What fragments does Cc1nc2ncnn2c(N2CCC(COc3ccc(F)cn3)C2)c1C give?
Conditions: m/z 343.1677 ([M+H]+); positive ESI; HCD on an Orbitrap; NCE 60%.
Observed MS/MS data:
176.0931		100
67.0541		71
114.0349		32
109.0508		27
230.1403		23
180.0821		21
164.0931		12
65.0385		11
